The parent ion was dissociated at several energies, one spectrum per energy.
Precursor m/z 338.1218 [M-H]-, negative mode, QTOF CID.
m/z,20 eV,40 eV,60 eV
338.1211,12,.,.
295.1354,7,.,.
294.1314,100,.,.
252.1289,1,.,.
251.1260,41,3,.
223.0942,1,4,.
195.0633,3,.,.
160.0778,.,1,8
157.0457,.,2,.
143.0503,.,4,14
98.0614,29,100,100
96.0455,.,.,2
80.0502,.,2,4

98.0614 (C5H8NO-) becomes the base peak at high energy, while 294.1314 (C16H18F2NO2-) holds that role at low energy.
formula	C17H19F2NO4
smiles	O=C(O)C1(C(=O)NC2CCCc3cc(OC(F)F)ccc32)CCC1
